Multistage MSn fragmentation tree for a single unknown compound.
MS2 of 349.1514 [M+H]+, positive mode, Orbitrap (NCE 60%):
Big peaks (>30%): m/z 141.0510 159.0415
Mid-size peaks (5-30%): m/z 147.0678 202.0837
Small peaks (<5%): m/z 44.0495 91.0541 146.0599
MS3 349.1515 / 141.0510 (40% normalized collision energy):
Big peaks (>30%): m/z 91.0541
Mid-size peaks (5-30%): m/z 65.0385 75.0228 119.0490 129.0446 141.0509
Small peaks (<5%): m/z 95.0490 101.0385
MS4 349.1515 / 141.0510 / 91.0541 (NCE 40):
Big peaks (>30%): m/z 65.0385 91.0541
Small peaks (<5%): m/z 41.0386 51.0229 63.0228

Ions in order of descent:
C19H20F3N2O+, minus C11H13FN2O gives C8H7F2+, minus CF2 gives C7H7+
1. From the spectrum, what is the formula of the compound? C19H19F3N2O
2. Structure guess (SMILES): N1(Cc2cccc(C(F)(F)F)c2)CC2CC(C1)c1cccc(=O)n1C2
